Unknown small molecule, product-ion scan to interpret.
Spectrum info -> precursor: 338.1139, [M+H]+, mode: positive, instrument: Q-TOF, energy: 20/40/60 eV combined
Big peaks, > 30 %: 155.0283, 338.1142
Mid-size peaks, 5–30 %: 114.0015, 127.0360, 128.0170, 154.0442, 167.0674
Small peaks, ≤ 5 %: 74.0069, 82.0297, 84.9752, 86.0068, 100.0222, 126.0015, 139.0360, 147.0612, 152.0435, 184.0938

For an [M+H]+ ion, the uncharged species has mass 338.1139 - 1.0073 = 337.1066 Da.
Within 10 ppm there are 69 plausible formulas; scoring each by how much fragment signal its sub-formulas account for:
C11H15N9O2S -0.9 ppm, 100%
C13H18F3N3O2S -1.7 ppm, 100%
C16H17F2N3OS +1.7 ppm, 100%
C10H19F4N3O3S -5.0 ppm, 100%
Spectrum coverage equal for C16H17F2N3OS and C11H15N9O2S. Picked C16H17F2N3OS, +1.7 ppm, RDBE 9.
How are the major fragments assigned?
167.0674 C10H9F2+, loss of C6H9N3OS
128.0170 C5H6NOS+, loss of C11H12F2N2
127.0360 C7H5F2+, loss of C9H13N3OS
82.0297 C4H4NO+, loss of C12H14F2N2S
Substructure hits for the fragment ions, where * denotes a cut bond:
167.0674 *C1CC(c2ccc(F)cc2F)C1
128.0170 *C(=O)c1c(C)nsc1*
127.0360 *C(*)c1ccc(F)cc1F
This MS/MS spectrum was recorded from CNc1snc(C)c1C(=O)NC1CC(c2ccc(F)cc2F)C1, which has the formula C16H17F2N3OS.
